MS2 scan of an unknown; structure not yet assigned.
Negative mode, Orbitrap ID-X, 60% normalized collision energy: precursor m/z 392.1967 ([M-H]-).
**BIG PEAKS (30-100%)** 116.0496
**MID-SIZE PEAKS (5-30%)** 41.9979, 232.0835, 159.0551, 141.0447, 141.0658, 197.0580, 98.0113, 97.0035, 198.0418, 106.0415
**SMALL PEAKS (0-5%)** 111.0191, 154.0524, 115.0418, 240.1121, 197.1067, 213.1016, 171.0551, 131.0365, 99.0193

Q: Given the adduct [M-H]-, what is the neutral mass? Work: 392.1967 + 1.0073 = 393.2040 Da.
5 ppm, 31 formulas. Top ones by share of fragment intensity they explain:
C17H28N7O2P -0.6 ppm, 92%
C16H24FN9O2 +0.7 ppm, 92%
C23H27N3O3 -3.2 ppm, 100%
Selected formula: C23H27N3O3 (error -3.2 ppm, RDBE 12).
Subformula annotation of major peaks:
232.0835 C12H12N2O3-, loss of C11H14N
197.0580 C11H7N3O-, loss of C12H19O2
159.0551 C9H7N2O-, loss of C14H19NO2
141.0658 C6H9N2O2-, loss of C17H17NO
141.0447 C9H5N2-, loss of C14H21NO3
116.0496 C8H6N-, loss of C15H20N2O3
41.9979 CNO-, loss of C22H26N2O2; cyanate
Pieces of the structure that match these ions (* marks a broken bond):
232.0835 *C(=O)NC(*)C(=O)NCCc1ccc(OC)cc1
159.0551 *NC(=O)c1cc2ccccc2[nH]1
141.0658 *NC(=O)C(NC(*)=O)C(C)C
116.0496 *c1cc2ccccc2[nH]1
What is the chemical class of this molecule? Organic acids and derivatives / Carboxylic acids and derivatives
This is EiM08-08651 (C23H27N3O3): COc1ccc(CCNC(=O)C(NC(=O)c2cc3ccccc3[nH]2)C(C)C)cc1
